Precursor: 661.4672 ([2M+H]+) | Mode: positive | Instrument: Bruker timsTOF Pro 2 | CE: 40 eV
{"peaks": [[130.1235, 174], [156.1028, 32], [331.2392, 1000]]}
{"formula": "C20H30N2O2", "fragments": "331.2392 C20H31N2O2+; 156.1028 C8H14NO2+; 130.1235 C7H16NO+", "rdbe": "7", "groups": "alcohol, urea, benzene ring, piperidine", "smiles": "c1ccccc1C1CCCC(NC(=O)N2CCC(O)C(C)(C)C2)C1", "name": "4-hydroxy-3,3-dimethyl-N-(3-phenylcyclohexyl)piperidine-1-carboxamide"}
